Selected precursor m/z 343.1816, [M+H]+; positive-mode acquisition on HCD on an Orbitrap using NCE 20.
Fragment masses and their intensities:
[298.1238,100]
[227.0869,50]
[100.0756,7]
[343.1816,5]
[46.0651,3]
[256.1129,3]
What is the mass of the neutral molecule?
342.1744
Ion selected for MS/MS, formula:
C20H24FN2O2+
Main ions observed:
298.1238 C18H17FNO2+, 227.0869 C15H12FO+, 100.0756 C5H10NO+, 46.0651 C2H8N+
m/z 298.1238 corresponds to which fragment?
C18H17FNO2+
Neutral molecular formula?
C20H23FN2O2
Groups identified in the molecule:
amide; benzene ring; aryl fluoride
Putative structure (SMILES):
Cc1ccc(-c2ccc(C(=O)NCCC(=O)N(C)C)c(F)c2)cc1C
